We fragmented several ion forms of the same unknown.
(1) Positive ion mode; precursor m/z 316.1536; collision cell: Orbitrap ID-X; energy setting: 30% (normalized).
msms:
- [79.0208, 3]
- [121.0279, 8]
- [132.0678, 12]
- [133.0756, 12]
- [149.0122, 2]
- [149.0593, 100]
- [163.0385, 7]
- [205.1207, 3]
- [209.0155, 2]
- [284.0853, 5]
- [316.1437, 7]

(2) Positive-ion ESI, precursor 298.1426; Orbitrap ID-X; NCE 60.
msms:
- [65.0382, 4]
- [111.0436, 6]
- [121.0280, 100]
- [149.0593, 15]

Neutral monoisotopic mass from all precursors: 315.1463 from 316.1536 as [M+H]+, 315.1459 from 298.1426 as [M+H-H2O]+.
1. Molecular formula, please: C18H21NO4
2. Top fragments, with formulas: from the [M+H]+ precursor, 163.0385 C9H7O3+, 149.0593 C9H9O2+, 121.0279 C7H5O2+
3. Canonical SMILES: CCOc1ccc(C(=O)NCC(O)(c2ccco2)C2CC2)cc1
